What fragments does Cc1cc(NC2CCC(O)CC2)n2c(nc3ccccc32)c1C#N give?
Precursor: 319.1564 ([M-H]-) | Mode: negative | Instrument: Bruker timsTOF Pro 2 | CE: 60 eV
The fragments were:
S, over 30%	193.0652
M, 5 to 30%	156.0575; 192.0556 [C12H6N3-]
W, up to 5%	165.0459; 180.0539; 192.0606; 219.0655; 220.0883 [C14H10N3-]
CCS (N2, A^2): 183.5
